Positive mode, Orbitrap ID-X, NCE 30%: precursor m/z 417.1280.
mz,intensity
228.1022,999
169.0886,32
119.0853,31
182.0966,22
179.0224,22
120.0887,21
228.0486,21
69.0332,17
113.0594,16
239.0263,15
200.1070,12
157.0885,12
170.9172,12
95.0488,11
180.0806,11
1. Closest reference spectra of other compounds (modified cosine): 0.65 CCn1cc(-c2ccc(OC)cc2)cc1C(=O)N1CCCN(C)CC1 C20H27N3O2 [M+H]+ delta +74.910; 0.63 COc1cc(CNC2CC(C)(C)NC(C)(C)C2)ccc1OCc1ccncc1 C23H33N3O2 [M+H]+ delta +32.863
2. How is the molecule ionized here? [M+H]+
3. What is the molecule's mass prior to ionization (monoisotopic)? 416.1206
4. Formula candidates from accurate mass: C21H21FN2O4S (+0.3 ppm), C14H21FN8O2S2 (-1.4 ppm), C21H24ClF3OS (+4.5 ppm); 113 CHNOPSFCl formulas within 5 ppm
5. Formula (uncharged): C21H21FN2O4S
6. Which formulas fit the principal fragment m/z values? 228.1022 C14H14NO2+
7. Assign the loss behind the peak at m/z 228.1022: C7H8FNO2S
8. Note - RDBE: 12
9. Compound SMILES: CN(C1CCc2c(c3ccccc3n2CC(=O)O)C1)S(=O)(=O)c1ccc(F)cc1
